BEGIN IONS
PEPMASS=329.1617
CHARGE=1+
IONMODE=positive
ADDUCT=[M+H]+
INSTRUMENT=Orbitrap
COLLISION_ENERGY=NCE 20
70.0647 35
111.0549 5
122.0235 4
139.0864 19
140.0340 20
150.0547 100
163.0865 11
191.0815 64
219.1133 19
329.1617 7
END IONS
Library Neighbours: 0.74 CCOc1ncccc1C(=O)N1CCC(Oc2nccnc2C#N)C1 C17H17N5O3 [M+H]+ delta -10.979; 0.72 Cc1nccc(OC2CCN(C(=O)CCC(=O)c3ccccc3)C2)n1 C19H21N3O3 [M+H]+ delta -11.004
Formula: C17H20N4O3
Precursor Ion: C17H21N4O3+
Smiles: CCOc1ncccc1C(=O)N1CCC(Oc2ccc(C)nn2)C1
